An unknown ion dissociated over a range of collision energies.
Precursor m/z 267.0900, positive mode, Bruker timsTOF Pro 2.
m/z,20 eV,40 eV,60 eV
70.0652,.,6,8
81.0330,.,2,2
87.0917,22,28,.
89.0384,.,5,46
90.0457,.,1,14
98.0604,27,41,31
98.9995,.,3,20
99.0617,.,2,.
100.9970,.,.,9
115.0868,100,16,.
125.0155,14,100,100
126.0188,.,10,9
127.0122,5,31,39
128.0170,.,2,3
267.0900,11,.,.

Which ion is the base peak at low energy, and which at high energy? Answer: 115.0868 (C5H11N2O+) and 125.0155 (C7H6Cl+), respectively.
Question: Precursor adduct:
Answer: [M+H]+
Question: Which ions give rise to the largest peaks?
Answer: 125.0155 C7H6Cl+, 115.0868 C5H11N2O+, 98.0604 C5H8NO+, 90.0457 C7H6+, 89.0384 C7H5+, 87.0917 C4H11N2+
Question: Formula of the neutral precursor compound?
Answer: C13H15ClN2O2
Question: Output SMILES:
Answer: C1(=O)NCCC1(C)NC(=O)Cc1cccc(Cl)c1
